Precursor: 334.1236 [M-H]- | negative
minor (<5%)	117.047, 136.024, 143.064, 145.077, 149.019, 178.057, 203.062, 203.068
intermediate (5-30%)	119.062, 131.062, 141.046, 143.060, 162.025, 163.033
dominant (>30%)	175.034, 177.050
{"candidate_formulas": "C8H23ClFN7O2S (+0.7 ppm), C11H24F3N3OS2 (-1.2 ppm), C16H21N3O3S (+1.5 ppm), C13H19F6NO2 (-3.3 ppm), C13H23Cl2N5O (+8.7 ppm); 58 CHNOPSFCl formulas within 10 ppm", "formula": "C16H21N3O3S", "smiles": "CCCC(C)(NC(=O)c1sc2nc(C)nc(C)c2c1C)C(=O)O", "instrument": "Bruker timsTOF Pro 2", "collision_energy": "60 eV", "ccs": "185.5"}
